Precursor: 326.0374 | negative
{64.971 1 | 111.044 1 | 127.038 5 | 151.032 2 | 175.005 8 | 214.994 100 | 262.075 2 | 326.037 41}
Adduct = [M-H]-
Formula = C13H14ClN3O3S
Precursor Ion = C13H13ClN3O3S-
Groups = sulfone, benzene ring, aryl chloride
Name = 5-[(4-chloro-2,3-dihydro-1H-inden-1-yl)sulfonyl]-4-ethyl-4H-1,2,4-triazol-3-ol
Smiles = CCn1c(O)nnc1S(=O)(=O)C1CCc2c(Cl)cccc21
Instrument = Bruker timsTOF Pro 2
Collision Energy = 20 eV
Ccs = 169.3
